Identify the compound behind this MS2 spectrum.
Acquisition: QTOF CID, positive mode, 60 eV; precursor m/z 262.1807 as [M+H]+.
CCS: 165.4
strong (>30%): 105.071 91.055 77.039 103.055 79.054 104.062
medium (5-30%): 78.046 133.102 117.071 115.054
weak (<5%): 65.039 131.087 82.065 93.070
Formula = C16H23NO2
Smiles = C1CN(Cc2cccc(CCC)c2)CCC1C(=O)O
Name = 1-[(3-propylphenyl)methyl]piperidine-4-carboxylic acid
